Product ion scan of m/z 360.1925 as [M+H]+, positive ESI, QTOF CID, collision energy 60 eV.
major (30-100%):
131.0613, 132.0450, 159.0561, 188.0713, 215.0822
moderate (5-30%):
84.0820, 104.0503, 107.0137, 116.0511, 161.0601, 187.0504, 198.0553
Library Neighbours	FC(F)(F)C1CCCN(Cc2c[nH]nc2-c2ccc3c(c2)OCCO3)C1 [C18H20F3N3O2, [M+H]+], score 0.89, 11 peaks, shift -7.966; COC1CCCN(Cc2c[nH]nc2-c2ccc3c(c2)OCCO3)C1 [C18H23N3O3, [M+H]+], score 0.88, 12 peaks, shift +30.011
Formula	C19H25N3O4
Fragments	215.0822 C12H11N2O2+, 198.0553 C12H8NO2+, 187.0504 C10H7N2O2+, 159.0561 C9H7N2O+, 131.0613 C8H7N2+, 107.0137 C6H3O2+, 84.0820 C5H10N+
Groups	alcohol, tertiary amine, benzene ring, piperidine, pyrazole
Smiles	OCCOC1CCCN(Cc2c[nH]nc2-c2ccc3c(c2)OCCO3)C1
